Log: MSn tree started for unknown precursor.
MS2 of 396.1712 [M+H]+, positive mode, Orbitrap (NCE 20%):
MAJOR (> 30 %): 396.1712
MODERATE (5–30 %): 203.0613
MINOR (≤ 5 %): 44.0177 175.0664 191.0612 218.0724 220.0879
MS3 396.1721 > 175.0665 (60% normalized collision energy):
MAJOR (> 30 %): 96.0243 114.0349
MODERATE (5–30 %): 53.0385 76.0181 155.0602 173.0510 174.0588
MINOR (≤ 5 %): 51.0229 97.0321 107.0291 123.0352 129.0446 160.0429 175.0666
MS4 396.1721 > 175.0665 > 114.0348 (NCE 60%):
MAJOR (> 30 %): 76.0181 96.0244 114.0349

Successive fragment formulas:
C22H23FN3O3+ -(C12H15NO3)-> C10H8FN2+ -(C2H4FN)-> C8H4N+
Formula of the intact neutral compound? C22H22FN3O3
Best-matching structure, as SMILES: CC(C)c1ccc(OCC(=O)N2CCc3nc4ccc(F)cn4c(=O)c3C2)cc1
